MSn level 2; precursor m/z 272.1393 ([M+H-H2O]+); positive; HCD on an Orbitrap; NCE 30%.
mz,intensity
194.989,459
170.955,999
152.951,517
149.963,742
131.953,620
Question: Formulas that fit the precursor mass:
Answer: C15H19N3O3 (-0.2 ppm), C8H19N9OS (-2.6 ppm), C10H20ClN7O (+2.8 ppm), C12H20FN3O4 (-4.1 ppm), C10H19F4N3O2 (+4.3 ppm); 11 CHNOPSFCl formulas within 5 ppm
Question: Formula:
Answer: C15H19N3O3
